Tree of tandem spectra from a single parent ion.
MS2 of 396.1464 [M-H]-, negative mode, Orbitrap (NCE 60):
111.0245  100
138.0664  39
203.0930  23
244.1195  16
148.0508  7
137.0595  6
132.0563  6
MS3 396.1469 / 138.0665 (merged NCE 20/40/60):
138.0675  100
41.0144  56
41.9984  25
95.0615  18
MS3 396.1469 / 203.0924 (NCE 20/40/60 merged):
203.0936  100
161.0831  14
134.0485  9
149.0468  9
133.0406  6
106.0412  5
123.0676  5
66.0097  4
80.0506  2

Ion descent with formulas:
C20H19FN5O3-, minus C10H8FNO2 gives C10H11N4O-
FORMULA	C20H20FN5O3
SMILES	Cc1[nH]c(-n2nc(C3CC3)cc2NC(=O)COc2ccccc2F)nc(=O)c1C
